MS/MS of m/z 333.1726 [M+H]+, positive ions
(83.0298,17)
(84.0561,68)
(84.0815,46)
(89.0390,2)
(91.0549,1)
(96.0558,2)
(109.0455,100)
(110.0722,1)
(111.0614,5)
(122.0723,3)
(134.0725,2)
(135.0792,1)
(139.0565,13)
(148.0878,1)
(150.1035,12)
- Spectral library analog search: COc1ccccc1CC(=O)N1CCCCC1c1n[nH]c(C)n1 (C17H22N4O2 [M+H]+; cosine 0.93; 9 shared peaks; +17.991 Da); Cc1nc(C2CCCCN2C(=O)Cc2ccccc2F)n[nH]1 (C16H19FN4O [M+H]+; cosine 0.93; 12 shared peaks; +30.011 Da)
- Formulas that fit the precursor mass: C17H21FN4O2 (+1.4 ppm), C17H29FOS2 (+2.8 ppm), C12H22ClFN8 (+4.0 ppm), C13H27ClF2N2O3 (-7.5 ppm), C17H26F2O2S (+9.5 ppm); 40 CHNOPSFCl formulas within 10 ppm
- Top-ranked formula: C17H21FN4O2
- The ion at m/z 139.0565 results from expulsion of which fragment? C9H14N4O
- Output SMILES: O(C)c1ccc(F)cc1CC(=O)N1CCCCC1c1n[nH]c(C)n1
- MS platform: Bruker timsTOF Pro 2
- Collision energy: 60 eV
- Collision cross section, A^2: 175.7
